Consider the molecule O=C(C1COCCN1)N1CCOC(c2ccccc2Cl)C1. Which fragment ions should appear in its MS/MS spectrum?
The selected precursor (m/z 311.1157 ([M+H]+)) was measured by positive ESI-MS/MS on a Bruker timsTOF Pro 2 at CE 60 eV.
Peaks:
86.0607 100
91.0549 6
102.0471 2
103.0549 6
115.0552 3
117.0579 4
118.0664 13
119.0735 8
125.0160 8
128.0622 3
130.0660 14
137.0164 2
144.0819 8
154.0429 3
Ion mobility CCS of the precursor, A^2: 170.0
